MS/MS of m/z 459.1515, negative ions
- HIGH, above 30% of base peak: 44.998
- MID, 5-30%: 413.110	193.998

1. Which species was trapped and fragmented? [M+HCOO]-
2. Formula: C19H17F3N8
3. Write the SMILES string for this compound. FC(F)(F)c1nnc2ccc(N3CCCN(c4cnc5ccccc5n4)CC3)nn12
4. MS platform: Orbitrap ID-X
5. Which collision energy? NCE 15
